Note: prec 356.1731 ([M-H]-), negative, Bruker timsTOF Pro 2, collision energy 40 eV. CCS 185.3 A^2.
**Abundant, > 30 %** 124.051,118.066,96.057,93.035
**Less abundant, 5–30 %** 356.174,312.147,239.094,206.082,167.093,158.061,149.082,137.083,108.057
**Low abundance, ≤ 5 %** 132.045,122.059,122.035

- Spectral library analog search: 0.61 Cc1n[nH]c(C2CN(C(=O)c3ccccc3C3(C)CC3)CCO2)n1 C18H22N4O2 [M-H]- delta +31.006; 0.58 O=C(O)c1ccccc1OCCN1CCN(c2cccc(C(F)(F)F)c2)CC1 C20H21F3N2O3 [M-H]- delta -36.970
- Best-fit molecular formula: C18H23N5O3
- Annotate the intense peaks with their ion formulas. 124.051 C5H6N3O-, 118.066 C8H8N-, 96.057 C4H6N3-
- Structure, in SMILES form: Cc1n[nH]c(C2CN(C(=O)c3ccccc3N3CCOCC3)CCO2)n1
